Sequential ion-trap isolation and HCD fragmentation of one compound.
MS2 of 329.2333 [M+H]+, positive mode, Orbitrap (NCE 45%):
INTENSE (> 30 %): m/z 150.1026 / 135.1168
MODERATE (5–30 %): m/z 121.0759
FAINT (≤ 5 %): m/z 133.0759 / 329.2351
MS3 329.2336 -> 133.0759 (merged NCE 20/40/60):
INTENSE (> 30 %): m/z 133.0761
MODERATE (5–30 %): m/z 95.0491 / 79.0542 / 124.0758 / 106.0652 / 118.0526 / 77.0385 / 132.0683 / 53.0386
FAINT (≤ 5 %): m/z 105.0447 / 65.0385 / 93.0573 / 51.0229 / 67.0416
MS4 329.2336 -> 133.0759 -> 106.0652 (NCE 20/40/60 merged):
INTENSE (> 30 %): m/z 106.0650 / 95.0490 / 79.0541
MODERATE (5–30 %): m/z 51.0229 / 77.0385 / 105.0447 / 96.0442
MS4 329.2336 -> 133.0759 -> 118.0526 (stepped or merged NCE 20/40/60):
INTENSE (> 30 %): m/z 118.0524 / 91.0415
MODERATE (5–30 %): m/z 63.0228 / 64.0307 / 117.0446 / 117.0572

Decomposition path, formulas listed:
C19H29N4O+ -(C11H20N2O)-> C8H9N2+ -(CHN)-> C7H8N+
C19H29N4O+ -(C11H20N2O)-> C8H9N2+ -(CH3)-> C7H6N2+
Question: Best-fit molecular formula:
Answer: C19H28N4O
Question: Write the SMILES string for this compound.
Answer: O=C(CN1CCCC1c1ccn[nH]1)NC1C2CC3CC(C2)CC1C3
